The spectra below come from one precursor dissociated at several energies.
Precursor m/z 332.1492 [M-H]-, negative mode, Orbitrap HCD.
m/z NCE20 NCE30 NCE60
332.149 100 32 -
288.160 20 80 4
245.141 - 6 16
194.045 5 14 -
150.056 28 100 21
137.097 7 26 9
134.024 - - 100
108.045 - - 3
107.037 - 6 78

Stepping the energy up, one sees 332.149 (C18H22NO5-) lose its lead to 134.024 (C7H4NO2-).
- Which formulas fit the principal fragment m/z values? 288.160 C17H22NO3-; 194.045 C9H8NO4-; 150.056 C8H8NO2-; 137.097 C9H13O-; 134.024 C7H4NO2-; 107.037 C6H5NO-
- Molecular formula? C18H23NO5
- What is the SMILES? CC(=O)Oc1ccc(NC(=O)CCC2CCCCC2)c(C(=O)O)c1
- Putative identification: 5-(acetyloxy)-2-[(3-cyclohexylpropanoyl)amino]benzoic acid
